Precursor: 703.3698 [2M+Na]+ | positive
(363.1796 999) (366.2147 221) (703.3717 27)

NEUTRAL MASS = 340.1899
FORMULA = C19H24N4O2
INSTRUMENT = Bruker timsTOF Pro 2
COLLISION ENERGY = stepped 20/40/60 eV
CCS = 279.9
